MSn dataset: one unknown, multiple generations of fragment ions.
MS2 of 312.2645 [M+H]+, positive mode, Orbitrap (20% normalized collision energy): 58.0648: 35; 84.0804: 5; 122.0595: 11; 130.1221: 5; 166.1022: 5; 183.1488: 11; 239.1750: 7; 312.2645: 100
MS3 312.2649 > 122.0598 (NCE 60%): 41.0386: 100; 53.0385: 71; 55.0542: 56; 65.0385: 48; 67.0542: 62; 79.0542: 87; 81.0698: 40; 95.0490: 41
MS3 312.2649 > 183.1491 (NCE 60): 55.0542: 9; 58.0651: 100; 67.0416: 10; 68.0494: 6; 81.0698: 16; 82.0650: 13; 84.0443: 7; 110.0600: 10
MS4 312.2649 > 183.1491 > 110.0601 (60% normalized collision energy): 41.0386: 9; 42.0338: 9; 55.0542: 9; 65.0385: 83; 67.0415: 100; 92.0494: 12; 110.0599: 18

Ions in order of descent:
C17H34N3O2+ -(C10H26N2O)-> C7H8NO+
C17H34N3O2+ -(C7H15NO)-> C10H19N2O+ -(C4H11N)-> C6H8NO+
Q: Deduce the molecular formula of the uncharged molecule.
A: C17H33N3O2
Q: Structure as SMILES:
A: CC1CN(C(=O)NC2CC(C)(C)NC(C)(C)C2)CC(C)(C)O1
